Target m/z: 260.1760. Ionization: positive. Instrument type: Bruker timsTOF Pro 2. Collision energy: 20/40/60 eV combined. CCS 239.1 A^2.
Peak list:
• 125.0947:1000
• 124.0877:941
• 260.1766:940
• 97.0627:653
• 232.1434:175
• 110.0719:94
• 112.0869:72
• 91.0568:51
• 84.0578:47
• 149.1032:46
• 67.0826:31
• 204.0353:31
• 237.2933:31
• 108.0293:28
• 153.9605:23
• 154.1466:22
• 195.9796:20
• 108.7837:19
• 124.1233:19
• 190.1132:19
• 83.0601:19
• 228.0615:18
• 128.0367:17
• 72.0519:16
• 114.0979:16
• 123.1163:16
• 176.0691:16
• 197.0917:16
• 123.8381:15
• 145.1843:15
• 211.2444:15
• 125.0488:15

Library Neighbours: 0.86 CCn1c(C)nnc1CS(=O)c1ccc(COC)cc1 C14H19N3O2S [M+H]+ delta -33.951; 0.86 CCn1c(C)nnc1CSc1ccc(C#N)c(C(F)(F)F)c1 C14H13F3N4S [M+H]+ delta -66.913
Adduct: [M+H]+
Formula: C15H21N3O
Fragments: 232.1434 C13H18N3O+; 124.0877 C6H10N3+; 112.0869 C5H10N3+; 110.0719 C5H8N3+
Name: 4-ethyl-3-[(2-ethyl-5-methylphenoxy)methyl]-5-methyl-4H-1,2,4-triazole
Smiles: CCc1ccc(C)cc1OCc1nnc(C)n1CC
